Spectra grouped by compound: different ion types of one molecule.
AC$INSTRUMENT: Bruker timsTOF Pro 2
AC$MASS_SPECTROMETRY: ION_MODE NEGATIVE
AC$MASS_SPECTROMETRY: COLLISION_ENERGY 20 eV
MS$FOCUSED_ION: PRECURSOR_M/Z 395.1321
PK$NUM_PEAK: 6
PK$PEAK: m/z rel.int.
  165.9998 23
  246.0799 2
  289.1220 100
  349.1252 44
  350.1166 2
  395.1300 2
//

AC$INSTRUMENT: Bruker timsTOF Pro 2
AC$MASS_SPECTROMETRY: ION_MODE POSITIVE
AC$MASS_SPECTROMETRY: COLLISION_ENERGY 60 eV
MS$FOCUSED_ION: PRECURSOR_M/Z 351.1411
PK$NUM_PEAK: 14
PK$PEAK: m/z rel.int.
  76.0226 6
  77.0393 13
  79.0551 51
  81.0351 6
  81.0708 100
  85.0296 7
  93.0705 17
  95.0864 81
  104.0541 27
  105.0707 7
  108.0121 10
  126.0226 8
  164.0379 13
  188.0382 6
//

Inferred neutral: 350.1339 from 395.1321 as [M+HCOO]-, 350.1338 from 351.1411 as [M+H]+
formula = C14H26N2O4S2
fragments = from the [M+HCOO]- precursor, 349.1252 C14H25N2O4S2-; 289.1220 C12H21N2O4S-; 165.9998 C4H8NO2S2-
smiles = CC1CCC(CCC(=O)NCCS(=O)(=O)N2CCSCC2)O1
